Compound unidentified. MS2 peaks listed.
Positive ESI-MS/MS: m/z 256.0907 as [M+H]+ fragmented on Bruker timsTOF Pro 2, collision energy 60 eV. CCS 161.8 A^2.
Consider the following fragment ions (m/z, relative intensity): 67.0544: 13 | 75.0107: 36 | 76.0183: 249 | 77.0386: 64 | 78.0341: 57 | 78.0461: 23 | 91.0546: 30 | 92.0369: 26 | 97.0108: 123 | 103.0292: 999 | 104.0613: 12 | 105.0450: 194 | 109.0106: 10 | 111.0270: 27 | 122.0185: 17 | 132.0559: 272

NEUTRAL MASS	255.0830
PRECURSOR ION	C14H14N3S+
FRAGMENTS	132.0559 C7H6N3+, 105.0450 C6H5N2+, 103.0292 C6H3N2+, 97.0108 C5H5S+, 76.0183 C5H2N+
FORMULA	C14H13N3S
RDBE	10
GROUPS	nitrile; pyridine; thiophene
SMILES	n1cc(C#N)ccc1N1CCc2sccc2C1C
